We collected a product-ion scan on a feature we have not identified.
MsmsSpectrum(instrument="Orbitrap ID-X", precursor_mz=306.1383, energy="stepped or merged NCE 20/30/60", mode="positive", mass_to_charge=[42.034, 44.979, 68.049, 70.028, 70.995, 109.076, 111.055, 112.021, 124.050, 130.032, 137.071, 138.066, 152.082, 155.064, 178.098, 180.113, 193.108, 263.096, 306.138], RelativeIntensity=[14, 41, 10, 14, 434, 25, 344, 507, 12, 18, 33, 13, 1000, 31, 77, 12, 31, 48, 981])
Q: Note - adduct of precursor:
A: [M+H]+
Q: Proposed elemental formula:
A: C14H19N5OS
Q: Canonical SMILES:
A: COc1cc(N2CCN(Cc3csc(C)n3)CC2)ncn1
Q: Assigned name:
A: 4-methoxy-6-{4-[(2-methyl-1,3-thiazol-4-yl)methyl]piperazin-1-yl}pyrimidine
